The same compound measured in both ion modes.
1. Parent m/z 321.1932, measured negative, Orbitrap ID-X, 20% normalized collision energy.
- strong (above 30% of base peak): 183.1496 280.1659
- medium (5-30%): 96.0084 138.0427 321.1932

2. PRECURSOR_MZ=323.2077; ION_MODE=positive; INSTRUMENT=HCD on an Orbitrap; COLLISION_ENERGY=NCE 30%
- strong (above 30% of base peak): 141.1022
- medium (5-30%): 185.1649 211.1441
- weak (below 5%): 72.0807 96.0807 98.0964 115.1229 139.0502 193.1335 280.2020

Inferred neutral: 322.2005 from 321.1932 as [M-H]-, 322.2004 from 323.2077 as [M+H]+
Q: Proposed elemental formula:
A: C16H26N4O3
Q: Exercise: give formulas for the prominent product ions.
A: from the [M-H]- precursor, 280.1659 C14H22N3O3-; 183.1496 C10H19N2O-; 138.0427 C6H6N2O2-
Q: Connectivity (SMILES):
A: Cc1noc(C)c1NC(=O)N1CCCC(CNC(=O)C(C)C)C1
